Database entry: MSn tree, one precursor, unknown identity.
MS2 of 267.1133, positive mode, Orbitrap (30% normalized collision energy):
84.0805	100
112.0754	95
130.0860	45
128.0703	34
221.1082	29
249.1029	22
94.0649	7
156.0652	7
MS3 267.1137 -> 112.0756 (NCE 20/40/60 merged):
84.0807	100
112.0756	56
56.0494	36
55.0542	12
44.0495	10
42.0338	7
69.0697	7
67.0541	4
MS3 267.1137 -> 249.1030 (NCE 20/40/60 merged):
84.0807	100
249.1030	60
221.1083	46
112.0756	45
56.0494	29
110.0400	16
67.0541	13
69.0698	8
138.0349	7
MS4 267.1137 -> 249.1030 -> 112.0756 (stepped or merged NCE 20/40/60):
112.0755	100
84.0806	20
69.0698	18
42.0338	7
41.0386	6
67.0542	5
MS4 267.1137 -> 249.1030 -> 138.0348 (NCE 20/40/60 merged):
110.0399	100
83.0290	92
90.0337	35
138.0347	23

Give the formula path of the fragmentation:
C13H16FN2O3+ -(C7H6FNO2)-> C6H10NO+
C13H16FN2O3+ -(H2O)-> C13H14FN2O2+ -(C7H4FNO)-> C6H10NO+
C13H16FN2O3+ -(H2O)-> C13H14FN2O2+ -(C6H9NO)-> C7H5FNO+
What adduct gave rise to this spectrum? [M+H]+
Deduce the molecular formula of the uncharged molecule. C13H15FN2O3
SMILES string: O=C(O)C1CCCN(C(=O)Nc2ccccc2F)C1
